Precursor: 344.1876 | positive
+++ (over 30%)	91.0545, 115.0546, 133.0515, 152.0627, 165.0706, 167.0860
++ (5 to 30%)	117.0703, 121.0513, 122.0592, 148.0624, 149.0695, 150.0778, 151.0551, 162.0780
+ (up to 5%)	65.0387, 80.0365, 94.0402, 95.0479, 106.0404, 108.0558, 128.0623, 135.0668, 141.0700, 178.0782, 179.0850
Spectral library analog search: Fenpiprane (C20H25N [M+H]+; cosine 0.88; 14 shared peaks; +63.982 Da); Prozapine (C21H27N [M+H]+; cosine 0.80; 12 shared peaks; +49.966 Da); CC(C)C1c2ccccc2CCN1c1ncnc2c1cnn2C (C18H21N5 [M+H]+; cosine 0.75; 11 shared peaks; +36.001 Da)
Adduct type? [M+H]+
Composition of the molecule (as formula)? C21H21N5
Which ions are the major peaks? 167.0860 C13H11+, 165.0706 C13H9+, 149.0695 C6H7N5+, 148.0624 C6H6N5+, 133.0515 C6H5N4+, 117.0703 C9H9+, 115.0546 C9H7+, 91.0545 C7H7+
What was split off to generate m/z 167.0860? C8H11N5
Degree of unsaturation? 14
Top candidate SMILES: c1(C(CCNc2ncnc3c2cnn3C)c2ccccc2)ccccc1
Which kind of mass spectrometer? Bruker timsTOF Pro 2
CE: 60 eV
CCS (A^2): 184.8
